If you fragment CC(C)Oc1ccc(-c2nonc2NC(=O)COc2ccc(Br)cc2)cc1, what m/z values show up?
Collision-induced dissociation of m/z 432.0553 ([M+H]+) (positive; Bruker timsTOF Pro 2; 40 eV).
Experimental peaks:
119.037 498
119.049 999
121.029 203
136.040 85
147.055 36
148.040 82
154.950 34
160.051 33
161.072 60
161.097 45
163.076 86
172.051 84
173.058 81
184.960 83
189.067 270
190.063 119
231.113 43
